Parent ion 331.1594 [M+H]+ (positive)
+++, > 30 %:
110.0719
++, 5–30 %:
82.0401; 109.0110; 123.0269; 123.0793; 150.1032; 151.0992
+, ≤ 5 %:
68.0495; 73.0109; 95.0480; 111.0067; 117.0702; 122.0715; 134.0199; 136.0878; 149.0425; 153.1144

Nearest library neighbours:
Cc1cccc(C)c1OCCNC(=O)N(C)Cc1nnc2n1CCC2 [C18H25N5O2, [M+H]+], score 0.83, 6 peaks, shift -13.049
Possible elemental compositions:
C9H24ClFN8S (+1.2 ppm), C17H22N4OS (+2.1 ppm), C10H19FN10S (+6.8 ppm), C8H21F2N8O2P (+8.5 ppm); 45 CHNOPSFCl formulas within 10 ppm
Predicted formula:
C17H22N4OS
Write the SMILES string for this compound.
CCC(Sc1ccccc1)C(=O)N(C)Cc1nnc2n1CCC2
Instrument:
Bruker timsTOF Pro 2
Which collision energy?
60 eV
Collision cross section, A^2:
174.7
